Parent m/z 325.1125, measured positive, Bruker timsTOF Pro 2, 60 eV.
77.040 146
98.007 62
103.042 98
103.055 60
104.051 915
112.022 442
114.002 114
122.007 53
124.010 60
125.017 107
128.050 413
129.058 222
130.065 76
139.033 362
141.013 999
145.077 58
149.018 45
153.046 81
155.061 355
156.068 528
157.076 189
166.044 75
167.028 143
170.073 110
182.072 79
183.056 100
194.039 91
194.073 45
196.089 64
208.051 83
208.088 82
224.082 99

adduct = [M+H]+
candidate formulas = C17H16N4OS (+2.3 ppm), C10H20ClF3N2O4 (-3.5 ppm), C13H22ClFN2O2S (-6.9 ppm), C11H18ClF5N2O (+7.5 ppm), C10H17FN4O7 (-9.0 ppm); 63 CHNOPSFCl formulas within 10 ppm
formula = C17H16N4OS
precursor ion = C17H17N4OS+
fragments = 156.068 C10H8N2+; 141.013 C5H5N2OS+; 112.022 C5H6NS+
diagnostic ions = 77.040 = phenyl
groups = amide; benzene ring; thiazole; pyrimidine
smiles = CCN(C(=O)c1cnc(-c2ccccc2)nc1)c1nc(C)cs1
name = N-ethyl-N-(4-methyl-1,3-thiazol-2-yl)-2-phenylpyrimidine-5-carboxamide
